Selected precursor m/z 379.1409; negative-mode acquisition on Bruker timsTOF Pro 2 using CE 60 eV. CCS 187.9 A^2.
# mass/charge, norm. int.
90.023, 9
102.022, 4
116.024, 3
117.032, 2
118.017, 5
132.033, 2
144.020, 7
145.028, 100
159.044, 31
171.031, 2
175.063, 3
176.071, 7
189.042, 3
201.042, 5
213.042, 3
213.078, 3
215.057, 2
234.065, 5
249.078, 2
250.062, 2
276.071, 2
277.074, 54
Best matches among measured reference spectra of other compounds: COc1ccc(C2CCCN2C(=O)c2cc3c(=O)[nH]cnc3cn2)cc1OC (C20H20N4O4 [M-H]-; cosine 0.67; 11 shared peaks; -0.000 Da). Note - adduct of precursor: [M-H]-. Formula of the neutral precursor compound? C20H20N4O4. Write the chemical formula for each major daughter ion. 277.074 C15H9N4O2-; 159.044 C10H7O2-; 145.028 C9H5O2-. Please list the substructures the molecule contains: amide, methoxy, benzene ring, pyridine, pyrrolidine, pyrimidine. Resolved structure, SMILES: COc1ccc(OC)c(C2CCCN2C(=O)c2cc3c(=O)[nH]cnc3cn2)c1.
